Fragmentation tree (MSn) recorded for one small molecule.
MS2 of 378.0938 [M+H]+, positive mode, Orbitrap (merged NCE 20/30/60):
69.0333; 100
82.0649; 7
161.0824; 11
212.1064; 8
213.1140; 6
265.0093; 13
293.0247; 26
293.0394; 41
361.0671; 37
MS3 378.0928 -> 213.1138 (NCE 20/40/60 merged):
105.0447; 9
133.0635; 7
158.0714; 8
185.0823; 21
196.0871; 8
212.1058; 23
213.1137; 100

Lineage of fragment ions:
C16H21BrN5O+ -(C4H8BrNO)-> C12H13N4+
formula	C16H20BrN5O
smiles	NC1CCCN(c2c(Br)cnc3[nH]cc(NC(=O)C4CC4)c23)C1
